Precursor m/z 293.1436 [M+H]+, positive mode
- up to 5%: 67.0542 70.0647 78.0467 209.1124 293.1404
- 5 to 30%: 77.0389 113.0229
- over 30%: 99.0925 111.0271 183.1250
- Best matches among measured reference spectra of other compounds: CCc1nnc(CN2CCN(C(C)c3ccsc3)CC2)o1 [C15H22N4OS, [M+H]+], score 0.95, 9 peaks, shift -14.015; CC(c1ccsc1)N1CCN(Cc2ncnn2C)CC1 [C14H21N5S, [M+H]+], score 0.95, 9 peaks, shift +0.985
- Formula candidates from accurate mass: C14H20N4OS (+1.9 ppm), C19H17FN2 (-4.3 ppm), C10H20N4O6 (-6.7 ppm), C16H21ClN2O (+7.1 ppm), C14H17FN4O2 (+9.5 ppm); 24 CHNOPSFCl formulas within 10 ppm
- Molecular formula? C14H20N4OS
- Which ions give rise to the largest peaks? 183.1250 C8H15N4O+, 111.0271 C6H7S+, 99.0925 C5H11N2+, 70.0647 C4H8N+, 67.0542 C5H7+
- Which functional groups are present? tertiary amine, piperazine, thiophene
- In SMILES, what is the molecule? Cc1nnc(CN2CCN(C(C)c3ccsc3)CC2)o1
- Instrument: Bruker timsTOF Pro 2
- Which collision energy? stepped 20/40/60 eV
- Collision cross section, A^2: 163.0
